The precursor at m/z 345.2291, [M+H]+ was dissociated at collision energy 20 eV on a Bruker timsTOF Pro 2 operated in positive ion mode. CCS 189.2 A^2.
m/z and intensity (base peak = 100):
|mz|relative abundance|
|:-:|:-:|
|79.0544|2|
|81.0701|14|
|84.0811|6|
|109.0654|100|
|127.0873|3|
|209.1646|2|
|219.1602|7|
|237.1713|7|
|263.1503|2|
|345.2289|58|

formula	C19H28N4O2
smiles	CCn1cc(CC(=O)NC2CCN(C(=O)C34CCCC3C4)CC2)cn1
